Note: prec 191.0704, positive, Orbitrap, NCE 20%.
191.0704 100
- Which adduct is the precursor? [M+H]+
- What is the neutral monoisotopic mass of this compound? 190.0630
- Candidate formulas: C11H10O3 (+0.7 ppm), C9H12F2S (+1.8 ppm)
- Write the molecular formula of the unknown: C11H10O3
- Elemental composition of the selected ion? C11H11O3+
- How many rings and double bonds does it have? 7
